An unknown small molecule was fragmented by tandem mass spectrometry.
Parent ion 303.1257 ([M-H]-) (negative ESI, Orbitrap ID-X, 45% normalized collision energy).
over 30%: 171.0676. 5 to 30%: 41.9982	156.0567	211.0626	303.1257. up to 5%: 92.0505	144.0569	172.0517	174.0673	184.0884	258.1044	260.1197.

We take [M-H]-, so the intact neutral weighs 303.1257 + 1.0073 = 304.1330 Da.
Accurate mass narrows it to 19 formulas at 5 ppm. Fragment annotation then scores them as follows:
C18H16N4O +1.9 ppm, 100%
C15H17FN4O2 -1.9 ppm, 98%
C8H14F2N10O +3.2 ppm, 100%
Tied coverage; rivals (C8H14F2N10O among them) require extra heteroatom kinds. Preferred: C18H16N4O, +1.9 ppm, RDBE 13.
Sub-formulas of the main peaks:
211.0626 C11H7N4O-, loss of toluene (C7H8)
171.0676 C9H7N4-, loss of C9H8O
156.0567 C9H6N3-, loss of C9H9NO
41.9982 CNO-, loss of C17H15N3; cyanate
Fragment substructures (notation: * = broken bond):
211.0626 *CC(=O)Nc1cnc(-c2cccnc2)nc1
171.0676 *Nc1cnc(-c2cccnc2)nc1
156.0567 *c1cnc(-c2cccnc2)nc1
Top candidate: 3-PHENYL-N-[2-(PYRIDIN-3-YL)PYRIMIDIN-5-YL]PROPANAMIDE, C18H16N4O, SMILES O=C(CCc1ccccc1)Nc1cnc(-c2cccnc2)nc1
